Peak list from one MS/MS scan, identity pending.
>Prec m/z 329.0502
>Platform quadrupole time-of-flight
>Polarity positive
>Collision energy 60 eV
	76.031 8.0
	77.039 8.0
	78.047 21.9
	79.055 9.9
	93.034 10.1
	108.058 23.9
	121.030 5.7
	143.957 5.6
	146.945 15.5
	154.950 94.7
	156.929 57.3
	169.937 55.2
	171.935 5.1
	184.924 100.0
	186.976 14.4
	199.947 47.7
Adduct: [M+H]+
Formula: C13H17BrN2O3
Smiles: COc1cc(C(=O)N2CCNCC2)cc(OC)c1Br
